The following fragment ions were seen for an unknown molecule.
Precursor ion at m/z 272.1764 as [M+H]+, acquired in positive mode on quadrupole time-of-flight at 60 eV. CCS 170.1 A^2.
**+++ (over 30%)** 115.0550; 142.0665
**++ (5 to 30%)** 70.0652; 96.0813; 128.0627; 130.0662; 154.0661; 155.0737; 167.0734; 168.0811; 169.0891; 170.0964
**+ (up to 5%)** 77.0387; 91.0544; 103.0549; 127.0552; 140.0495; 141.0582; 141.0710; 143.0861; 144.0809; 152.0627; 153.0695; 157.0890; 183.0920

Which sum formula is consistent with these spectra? C16H21N3O. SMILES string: CNC(=O)CN1CCC(c2c[nH]c3ccccc23)CC1.
